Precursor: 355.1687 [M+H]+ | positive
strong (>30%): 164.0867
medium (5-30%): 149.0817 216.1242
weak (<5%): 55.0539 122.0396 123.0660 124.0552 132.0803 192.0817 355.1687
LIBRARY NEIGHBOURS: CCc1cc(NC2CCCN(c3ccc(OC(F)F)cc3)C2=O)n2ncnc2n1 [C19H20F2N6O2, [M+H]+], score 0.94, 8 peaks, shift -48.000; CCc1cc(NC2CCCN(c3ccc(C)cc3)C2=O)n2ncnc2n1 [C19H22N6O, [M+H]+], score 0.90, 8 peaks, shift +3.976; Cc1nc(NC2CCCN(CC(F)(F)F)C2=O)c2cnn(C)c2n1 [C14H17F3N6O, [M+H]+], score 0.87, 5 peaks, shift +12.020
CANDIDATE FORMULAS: C18H19FN6O (+2.8 ppm), C14H24F2N2O6 (+3.3 ppm), C12H21F3N6O3 (-3.7 ppm); 33 CHNOPSFCl formulas within 5 ppm
FORMULA: C18H19FN6O
GROUPS: lactam, benzene ring, pyrimidine, aryl fluoride
SMILES: CCc1cc(NC2CCCN(c3ccccc3F)C2=O)n2ncnc2n1
INSTRUMENT: Orbitrap ID-X
COLLISION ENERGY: 45% (normalized)
